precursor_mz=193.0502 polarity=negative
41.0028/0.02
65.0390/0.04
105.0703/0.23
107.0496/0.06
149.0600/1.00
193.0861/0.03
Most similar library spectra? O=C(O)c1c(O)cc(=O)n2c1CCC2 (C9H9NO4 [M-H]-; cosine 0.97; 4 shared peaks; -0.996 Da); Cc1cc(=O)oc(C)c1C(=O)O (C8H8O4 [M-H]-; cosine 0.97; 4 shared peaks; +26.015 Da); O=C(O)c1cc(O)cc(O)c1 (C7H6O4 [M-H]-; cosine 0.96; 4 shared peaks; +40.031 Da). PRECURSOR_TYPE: [M-H]-. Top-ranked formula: C10H10O4. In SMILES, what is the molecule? Oc1ccc2c(c1)OCC2CC(=O)O. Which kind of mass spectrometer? Orbitrap ID-X. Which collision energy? 30% (normalized).
